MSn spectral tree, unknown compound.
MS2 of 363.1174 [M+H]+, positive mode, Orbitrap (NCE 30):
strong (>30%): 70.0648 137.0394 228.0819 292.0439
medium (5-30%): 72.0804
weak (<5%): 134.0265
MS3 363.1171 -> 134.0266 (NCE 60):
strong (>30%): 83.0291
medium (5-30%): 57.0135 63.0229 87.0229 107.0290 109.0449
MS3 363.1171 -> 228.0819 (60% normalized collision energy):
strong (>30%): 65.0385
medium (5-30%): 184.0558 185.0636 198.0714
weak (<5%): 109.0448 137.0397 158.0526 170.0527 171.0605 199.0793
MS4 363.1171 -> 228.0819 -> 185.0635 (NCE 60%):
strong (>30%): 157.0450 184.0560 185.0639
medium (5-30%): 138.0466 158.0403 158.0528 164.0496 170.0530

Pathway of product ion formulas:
C18H20FN2O3S+ -(C14H12FNO)-> C4H8NO2S+
C18H20FN2O3S+ -(C4H9NO2S)-> C14H11FNO+ -(C2H3O)-> C12H8FN+
- Formula: C18H19FN2O3S
- Elucidated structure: c1cc(NC(=O)c2ccc(F)c(C)c2)ccc1S(=O)(=O)N1CCCC1
